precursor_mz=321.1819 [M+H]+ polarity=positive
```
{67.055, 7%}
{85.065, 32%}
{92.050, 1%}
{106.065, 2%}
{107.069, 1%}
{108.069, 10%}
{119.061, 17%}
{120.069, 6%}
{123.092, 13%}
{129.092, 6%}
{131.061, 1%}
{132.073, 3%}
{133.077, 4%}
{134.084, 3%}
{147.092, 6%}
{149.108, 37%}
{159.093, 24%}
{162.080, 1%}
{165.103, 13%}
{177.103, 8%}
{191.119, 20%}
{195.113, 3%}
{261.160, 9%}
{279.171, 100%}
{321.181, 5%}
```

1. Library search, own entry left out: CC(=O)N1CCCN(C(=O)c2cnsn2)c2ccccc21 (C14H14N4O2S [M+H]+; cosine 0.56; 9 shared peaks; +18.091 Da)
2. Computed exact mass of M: 320.1736
3. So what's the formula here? C17H24N2O4
4. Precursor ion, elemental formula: C17H25N2O4+
5. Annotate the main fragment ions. 279.171 C15H23N2O3+, 191.119 C11H15N2O+, 159.093 C10H11N2+, 149.108 C9H13N2+, 85.065 C5H9O+
6. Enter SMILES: CC(=O)N(C)c1ccccc1NC(=O)C(C)OCC1CCCO1
7. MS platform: Bruker timsTOF Pro 2
8. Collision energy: 20/40/60 eV combined
9. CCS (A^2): 171.1
